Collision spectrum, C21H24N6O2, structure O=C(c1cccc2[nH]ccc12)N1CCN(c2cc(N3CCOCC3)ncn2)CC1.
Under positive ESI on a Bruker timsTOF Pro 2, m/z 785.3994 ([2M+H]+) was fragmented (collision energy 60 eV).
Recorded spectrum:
116.049 8 C8H6N+
144.046 37 C9H6NO+
144.051 30
393.203 100 C21H25N6O2+
Collision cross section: 284.9
